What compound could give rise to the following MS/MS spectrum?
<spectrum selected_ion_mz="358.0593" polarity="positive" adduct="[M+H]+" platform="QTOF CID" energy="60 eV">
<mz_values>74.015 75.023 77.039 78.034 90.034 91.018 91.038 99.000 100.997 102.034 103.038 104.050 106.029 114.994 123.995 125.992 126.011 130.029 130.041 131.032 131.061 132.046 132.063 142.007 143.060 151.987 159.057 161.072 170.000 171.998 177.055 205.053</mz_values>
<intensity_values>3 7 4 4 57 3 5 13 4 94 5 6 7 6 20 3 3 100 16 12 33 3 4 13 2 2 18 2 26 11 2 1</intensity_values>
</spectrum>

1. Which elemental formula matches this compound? C17H12ClN3O4
2. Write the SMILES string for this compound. Cn1nc(C(=O)Nc2cc(C(=O)O)ccc2Cl)c2ccccc2c1=O
